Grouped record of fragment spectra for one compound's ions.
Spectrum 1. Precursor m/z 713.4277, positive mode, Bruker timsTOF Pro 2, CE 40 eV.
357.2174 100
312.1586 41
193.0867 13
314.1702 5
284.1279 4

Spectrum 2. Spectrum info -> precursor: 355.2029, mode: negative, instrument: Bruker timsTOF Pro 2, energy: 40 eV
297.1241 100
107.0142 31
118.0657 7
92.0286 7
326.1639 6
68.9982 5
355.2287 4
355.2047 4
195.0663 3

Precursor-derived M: 356.2102 from 713.4277 as [2M+H]+, 356.2102 from 355.2029 as [M-H]-.
Formula:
C21H28N2O3
Fragmentation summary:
from the [2M+H]+ precursor, 357.2174 C21H29N2O3+, 312.1586 C19H22NO3+, 284.1279 C17H18NO3+, 193.0867 C11H13O3+
Annotated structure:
CCOc1ccc(C(=O)Nc2cc(CN(C)C)ccc2C)cc1OCC
